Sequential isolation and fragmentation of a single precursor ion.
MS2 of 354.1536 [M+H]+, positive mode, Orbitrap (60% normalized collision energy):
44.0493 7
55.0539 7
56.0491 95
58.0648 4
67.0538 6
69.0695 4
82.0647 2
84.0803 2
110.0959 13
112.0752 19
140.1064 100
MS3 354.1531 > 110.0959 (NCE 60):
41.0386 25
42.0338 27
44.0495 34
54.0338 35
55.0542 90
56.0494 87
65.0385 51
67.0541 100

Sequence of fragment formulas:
C16H19F3N5O+ -(C9H7F3N4O)-> C7H12N+
Formula: C16H18F3N5O
Smiles: FC(F)(F)c1ccc(-n2nnnc2CN2CCOC3(CCC3)C2)cc1
